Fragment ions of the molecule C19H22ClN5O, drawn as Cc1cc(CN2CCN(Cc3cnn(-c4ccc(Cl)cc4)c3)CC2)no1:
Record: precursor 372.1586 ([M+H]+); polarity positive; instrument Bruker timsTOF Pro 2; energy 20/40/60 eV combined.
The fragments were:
> 30 %: [155.0609 [C10H7N2+]	191.0375 [C10H8ClN2+]]
5–30 %: [111.0000 [C6H4Cl+]	162.0107 [C9H5ClN+]	164.0219	180.1136 [C9H14N3O+]	372.1590 [C19H23ClN5O+]]
≤ 5 %: [84.0681 [C4H8N2+]	128.0516 [C9H6N+]	129.0552	138.0111]
CCS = 191.8
